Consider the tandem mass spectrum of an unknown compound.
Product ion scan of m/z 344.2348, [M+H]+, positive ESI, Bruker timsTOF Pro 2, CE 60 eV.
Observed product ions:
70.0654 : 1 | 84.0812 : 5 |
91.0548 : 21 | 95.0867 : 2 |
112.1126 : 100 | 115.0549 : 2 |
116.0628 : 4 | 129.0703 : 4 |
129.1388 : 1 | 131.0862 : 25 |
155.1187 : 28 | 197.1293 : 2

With [M+H]+ as the ion type, we get M = 344.2348 - 1.0073 = 343.2275.
Candidates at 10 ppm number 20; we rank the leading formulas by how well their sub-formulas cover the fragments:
C20H29N3O2 +4.5 ppm, 99%
C13H26FN9O +9.0 ppm, 95%
C25H29N -7.2 ppm, 83%
C17H30FN3O3 +1.2 ppm, 81%
Best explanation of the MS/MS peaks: C20H29N3O2 (+4.5 ppm, RDBE 8).
Key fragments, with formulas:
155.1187 C8H15N2O+, loss of C12H15NO
131.0862 C10H11+, loss of C10H19N3O2
129.0703 C10H9+, loss of C10H21N3O2
116.0628 C9H8+, loss of C11H22N3O2
112.1126 C7H14N+, loss of C13H16N2O2
91.0548 C7H7+, loss of C13H23N3O2; benzyl/tropylium
84.0812 C5H10N+, loss of C15H20N2O2; tetrahydropyridinium (piperidine type)
Fragment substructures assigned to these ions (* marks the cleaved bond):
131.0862 *C1(C)Cc2ccccc2C1
129.0703 *C1(C)Cc2ccccc2C1
116.0628 *C1(*)Cc2ccccc2C1
112.1126 *CCC1CCN(*)CC1
Result: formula C20H29N3O2, SMILES CC(=O)N1CCC(CCNC(=O)NC2(C)Cc3ccccc3C2)CC1
